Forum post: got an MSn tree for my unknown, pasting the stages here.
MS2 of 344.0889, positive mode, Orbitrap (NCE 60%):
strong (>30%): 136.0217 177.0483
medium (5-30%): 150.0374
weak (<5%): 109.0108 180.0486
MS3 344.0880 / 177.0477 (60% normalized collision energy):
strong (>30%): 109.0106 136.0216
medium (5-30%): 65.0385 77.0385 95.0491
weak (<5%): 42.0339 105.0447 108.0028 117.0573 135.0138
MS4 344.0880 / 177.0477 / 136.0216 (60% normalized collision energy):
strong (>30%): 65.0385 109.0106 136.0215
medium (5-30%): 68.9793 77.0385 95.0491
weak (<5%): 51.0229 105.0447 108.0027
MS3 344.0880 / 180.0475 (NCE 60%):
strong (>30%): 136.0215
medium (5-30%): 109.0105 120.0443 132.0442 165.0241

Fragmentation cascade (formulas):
C17H18N3OS2+, minus C8H9NOS gives C9H9N2S+, minus C2H3N gives C7H6NS+
C17H18N3OS2+, minus C8H8N2S gives C9H10NOS+
Question: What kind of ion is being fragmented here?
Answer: [M+H]+
Question: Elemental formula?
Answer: C17H17N3OS2
Question: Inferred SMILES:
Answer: CSc1ccccc1NC(=O)CN(C)c1nc2ccccc2s1
